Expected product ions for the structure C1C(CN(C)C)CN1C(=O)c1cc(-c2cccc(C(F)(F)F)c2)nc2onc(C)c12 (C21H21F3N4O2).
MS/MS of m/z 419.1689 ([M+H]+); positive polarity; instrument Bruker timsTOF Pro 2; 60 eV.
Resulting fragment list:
strong (>30%): 106.029 [C6H4NO+] 277.059 [C14H8F3N2O+]
medium (5-30%): 78.035 208.037 262.035 [C13H5F3N2O+] 305.054 [C15H8F3N2O2+]
weak (<5%): 98.097 [C6H12N+] 249.064 [C13H8F3N2+]
CCS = 198.8
